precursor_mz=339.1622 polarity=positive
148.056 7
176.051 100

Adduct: [M+H]+
Formula: C19H19FN4O
Fragments: 176.051 C10H7FNO+; 148.056 C9H7FN+
Groups: amide, benzene ring, indole, piperidine, pyrimidine, aryl fluoride
Smiles: Cn1cc(C(=O)N2CCC(c3ccncn3)CC2)c2cc(F)ccc21
Instrument: Bruker timsTOF Pro 2
Collision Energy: 40 eV
Ccs: 182.9
